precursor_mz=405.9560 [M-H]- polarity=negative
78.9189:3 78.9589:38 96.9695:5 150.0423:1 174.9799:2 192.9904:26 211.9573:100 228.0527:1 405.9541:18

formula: C10H11BrN5O6P
fragments: 211.9573 C5H3BrN5-, 192.9904 C5H6O6P-, 96.9695 H2O4P-, 78.9589 O3P-
diagnostic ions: 96.9695 = dihydrogen phosphate, 78.9589 = metaphosphate, 78.9189 = bromide
smiles: Nc1ncnc2c1nc(Br)n2C1OC2COP(=O)(O)OC2C1O
name: 8-Br-cAMP
instrument: Orbitrap ID-X
collision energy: NCE 30
